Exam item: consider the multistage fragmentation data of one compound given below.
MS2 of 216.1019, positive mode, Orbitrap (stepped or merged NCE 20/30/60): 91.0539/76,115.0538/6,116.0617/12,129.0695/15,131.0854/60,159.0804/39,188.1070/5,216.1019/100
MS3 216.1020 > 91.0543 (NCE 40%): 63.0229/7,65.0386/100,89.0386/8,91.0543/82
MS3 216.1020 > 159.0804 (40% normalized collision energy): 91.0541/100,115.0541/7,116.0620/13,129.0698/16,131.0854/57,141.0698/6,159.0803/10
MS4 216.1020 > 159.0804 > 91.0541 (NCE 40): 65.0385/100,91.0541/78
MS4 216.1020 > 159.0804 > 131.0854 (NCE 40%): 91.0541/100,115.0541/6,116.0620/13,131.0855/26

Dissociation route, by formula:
C13H14NO2+ -(C6H7NO2)-> C7H7+
C13H14NO2+ -(C2H3NO)-> C11H11O+ -(C4H4O)-> C7H7+
C13H14NO2+ -(C2H3NO)-> C11H11O+ -(CO)-> C10H11+
What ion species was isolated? [M+H-H2O]+. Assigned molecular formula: C13H15NO3. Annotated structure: CN1CCC(Cc2ccccc2)(C(=O)O)C1=O.
